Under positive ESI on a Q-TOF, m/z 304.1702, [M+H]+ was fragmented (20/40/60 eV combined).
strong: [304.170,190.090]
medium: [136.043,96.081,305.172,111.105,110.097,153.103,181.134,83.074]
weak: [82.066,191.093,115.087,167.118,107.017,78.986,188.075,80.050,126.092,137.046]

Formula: C13H25N3O3S
Smiles: S(C)(=O)(=O)CCN1CCC(N2CCN(CC)C2=O)CC1
Name: 1-ethyl-3-[1-(2-methanesulfonylethyl)piperidin-4-yl]imidazolidin-2-one
